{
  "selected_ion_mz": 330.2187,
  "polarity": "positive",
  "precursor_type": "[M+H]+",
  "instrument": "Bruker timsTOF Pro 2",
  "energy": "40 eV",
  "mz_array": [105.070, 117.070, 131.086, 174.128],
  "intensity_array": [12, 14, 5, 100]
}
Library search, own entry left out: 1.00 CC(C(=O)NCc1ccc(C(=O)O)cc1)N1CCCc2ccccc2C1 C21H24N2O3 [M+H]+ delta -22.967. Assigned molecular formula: C19H27N3O2. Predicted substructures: amide; tertiary amine; benzene ring; piperidine. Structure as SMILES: CC(C(=O)N1CCCC(C(N)=O)C1)N1CCCc2ccccc2C1. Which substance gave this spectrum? 1-[2-(2,3,4,5-tetrahydro-1H-2-benzazepin-2-yl)propanoyl]piperidine-3-carboxamide.
